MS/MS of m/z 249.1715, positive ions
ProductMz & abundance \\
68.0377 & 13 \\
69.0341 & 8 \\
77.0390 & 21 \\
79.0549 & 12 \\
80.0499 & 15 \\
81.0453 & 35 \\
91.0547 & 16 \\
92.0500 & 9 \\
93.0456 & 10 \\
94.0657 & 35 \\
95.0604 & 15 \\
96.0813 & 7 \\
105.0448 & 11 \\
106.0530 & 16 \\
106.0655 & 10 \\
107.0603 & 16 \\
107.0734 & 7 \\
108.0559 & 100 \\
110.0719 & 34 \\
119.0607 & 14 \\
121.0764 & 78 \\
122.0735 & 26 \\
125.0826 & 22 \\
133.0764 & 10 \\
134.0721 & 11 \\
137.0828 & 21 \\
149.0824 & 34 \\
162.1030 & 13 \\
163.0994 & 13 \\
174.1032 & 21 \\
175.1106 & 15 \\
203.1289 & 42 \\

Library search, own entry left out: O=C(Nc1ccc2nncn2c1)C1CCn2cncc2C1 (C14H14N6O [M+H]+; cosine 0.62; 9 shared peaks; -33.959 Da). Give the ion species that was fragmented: [M+H]+. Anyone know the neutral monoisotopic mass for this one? 248.1637. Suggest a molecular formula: C13H20N4O. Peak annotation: 203.1289 C11H15N4+; 174.1032 C10H12N3+; 149.0824 C7H9N4+; 125.0826 C5H9N4+; 110.0719 C5H8N3+; 108.0559 C5H6N3+; 94.0657 C6H8N+; 77.0390 C6H5+. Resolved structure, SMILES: c1(C)nc(N2CC(C)(C)C3COCC32)nnc1C. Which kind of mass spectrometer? Bruker timsTOF Pro 2. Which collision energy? 60 eV. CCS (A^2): 158.2.
